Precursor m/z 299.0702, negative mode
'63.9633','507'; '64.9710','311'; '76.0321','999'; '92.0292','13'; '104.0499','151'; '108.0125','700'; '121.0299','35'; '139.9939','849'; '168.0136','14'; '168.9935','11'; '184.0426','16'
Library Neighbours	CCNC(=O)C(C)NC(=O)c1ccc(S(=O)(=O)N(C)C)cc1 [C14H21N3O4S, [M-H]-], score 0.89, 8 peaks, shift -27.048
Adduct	[M-H]-
Candidate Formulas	C10H18FO7P (+0.2 ppm), C10H18F2N2O2S2 (-1.0 ppm), C12H16N2O5S (-1.7 ppm), C8H9F5N6O (+5.6 ppm), C17H13FO4 (-7.7 ppm); 55 CHNOPSFCl formulas within 10 ppm
Formula	C12H16N2O5S
Fragments	139.9939 C6H4O2S-, 108.0125 C2H6NO2S-, 76.0321 C6H4-
Smiles	CC(NC(=O)c1ccc(S(=O)(=O)N(C)C)cc1)C(=O)O
Name	2-{[4-(dimethylsulfamoyl)phenyl]formamido}propanoic acid
Instrument	Bruker timsTOF Pro 2
Collision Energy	60 eV
Ccs	175.2
